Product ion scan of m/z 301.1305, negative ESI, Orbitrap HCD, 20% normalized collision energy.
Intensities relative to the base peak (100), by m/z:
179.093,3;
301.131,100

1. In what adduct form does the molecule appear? [M-H]-
2. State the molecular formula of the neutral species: C15H18N4O3
3. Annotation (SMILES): Cc1cc(C(=O)Nc2nn(C)c3c2CC(C)C(=O)N3)c(C)o1
